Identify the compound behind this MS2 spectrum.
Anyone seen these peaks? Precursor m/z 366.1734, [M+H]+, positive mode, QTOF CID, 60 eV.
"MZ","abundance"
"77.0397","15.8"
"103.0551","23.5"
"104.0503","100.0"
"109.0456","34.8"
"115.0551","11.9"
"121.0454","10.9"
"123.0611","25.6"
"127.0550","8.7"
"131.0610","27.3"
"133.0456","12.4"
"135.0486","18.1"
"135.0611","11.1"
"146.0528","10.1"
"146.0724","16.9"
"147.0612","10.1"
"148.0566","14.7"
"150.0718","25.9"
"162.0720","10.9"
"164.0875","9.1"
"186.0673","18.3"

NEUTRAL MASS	365.1652
PRECURSOR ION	C20H21FN5O+
FRAGMENTS	186.0673 C10H8N3O+; 150.0718 C9H9FN+; 148.0566 C9H7FN+; 135.0611 C9H8F+; 135.0486 C8H6FN+; 133.0456 C9H6F+; 123.0611 C8H8F+; 109.0456 C7H6F+
DIAGNOSTIC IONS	109.0456 = fluorobenzyl
FORMULA	C20H20FN5O
RDBE	13
GROUPS	amide; secondary amine; benzene ring; piperazine; aryl fluoride
SMILES	O=C(Cn1cnc(-c2ccccc2)n1)N1CCNCC1c1cccc(F)c1
NAME	1-[2-(3-fluorophenyl)piperazin-1-yl]-2-(3-phenyl-1H-1,2,4-triazol-1-yl)ethan-1-one
